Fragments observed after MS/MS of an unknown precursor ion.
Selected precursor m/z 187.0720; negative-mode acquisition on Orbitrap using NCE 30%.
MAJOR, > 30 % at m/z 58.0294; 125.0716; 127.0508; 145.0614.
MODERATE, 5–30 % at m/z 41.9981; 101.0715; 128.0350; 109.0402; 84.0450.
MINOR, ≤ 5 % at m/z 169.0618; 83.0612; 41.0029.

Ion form [M-H]-; neutral M computed as 187.0720 + 1.0073 = 188.0793.
Only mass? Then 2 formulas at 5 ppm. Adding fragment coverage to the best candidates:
C7H12N2O4 -2.3 ppm, 100%
C8H13FN2S +4.9 ppm, 1%
Annotation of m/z 58.0294 as C2H4NO- requires C7H12N2O4; C8H13FN2S cannot supply it.
The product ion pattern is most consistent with C7H12N2O4 (mass error -2.3 ppm, RDBE 3).
Formulas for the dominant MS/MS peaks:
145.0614 C5H9N2O3-, loss of ketene (C2H2O)
128.0350 C5H6NO3-, loss of C2H5NO
127.0508 C5H7N2O2-, loss of C2H4O2
125.0716 C6H9N2O-, loss of CH2O3
109.0402 C5H5N2O-, loss of C2H6O3
101.0715 C4H9N2O-, loss of C3H2O3
84.0450 C4H6NO-, loss of C3H5NO3
58.0294 C2H4NO-, loss of pyroglutamic acid (C5H7NO3)
41.9981 CNO-, loss of C6H11NO3; cyanate
The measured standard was N-Acetyl-L-glutamine (C7H12N2O4), SMILES CC(=O)NC(CCC(N)=O)C(=O)O.
Predicted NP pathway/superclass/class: Amino acids and Peptides; Small peptides
